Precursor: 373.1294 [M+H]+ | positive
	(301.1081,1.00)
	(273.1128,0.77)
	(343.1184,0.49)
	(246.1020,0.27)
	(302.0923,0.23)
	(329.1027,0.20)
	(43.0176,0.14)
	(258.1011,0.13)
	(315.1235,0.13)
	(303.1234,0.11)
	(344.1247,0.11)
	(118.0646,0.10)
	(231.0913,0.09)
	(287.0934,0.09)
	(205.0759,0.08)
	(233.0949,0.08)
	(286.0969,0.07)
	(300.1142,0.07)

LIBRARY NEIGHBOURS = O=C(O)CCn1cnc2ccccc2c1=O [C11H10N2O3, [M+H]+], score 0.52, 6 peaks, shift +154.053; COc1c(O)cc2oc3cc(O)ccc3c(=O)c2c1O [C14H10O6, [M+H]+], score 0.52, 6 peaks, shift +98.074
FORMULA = C21H16N4O3
FRAGMENTS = 343.1184 C20H15N4O2+; 329.1027 C19H13N4O2+; 301.1081 C18H13N4O+; 273.1128 C17H13N4+; 246.1020 C16H12N3+
SMILES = CC(=O)c1oc2nc3c(c(C)nn3-c3ccccc3)c(-c3ccco3)c2c1N
INSTRUMENT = Orbitrap ID-X
COLLISION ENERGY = NCE 60%
